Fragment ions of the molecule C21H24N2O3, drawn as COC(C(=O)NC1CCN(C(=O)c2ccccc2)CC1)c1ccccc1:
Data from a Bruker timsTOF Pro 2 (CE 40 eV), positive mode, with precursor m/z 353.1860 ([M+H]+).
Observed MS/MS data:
77.039 15
82.065 3
91.054 10
105.034 100
121.065 6
146.097 14
188.107 7
